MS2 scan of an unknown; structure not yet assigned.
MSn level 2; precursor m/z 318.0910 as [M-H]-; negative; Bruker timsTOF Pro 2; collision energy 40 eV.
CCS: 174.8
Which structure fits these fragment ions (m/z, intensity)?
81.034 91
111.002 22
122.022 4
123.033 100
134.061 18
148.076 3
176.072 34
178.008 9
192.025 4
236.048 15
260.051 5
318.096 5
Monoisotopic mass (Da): 319.0975
Precursor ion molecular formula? C17H17ClNO3-
Peak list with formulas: 176.072 C10H10NO2-, 123.033 C6H5NO2-, 81.034 C5H5O-
What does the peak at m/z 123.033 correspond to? C6H5NO2-
Neutral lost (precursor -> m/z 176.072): C7H7ClO
Which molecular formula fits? C17H18ClNO3
Number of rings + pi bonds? 9
Anyone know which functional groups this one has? amide; benzene ring; furan; aryl chloride
Can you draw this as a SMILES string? Cc1occc1C(=O)NC1(c2ccc(Cl)cc2)CCOCC1
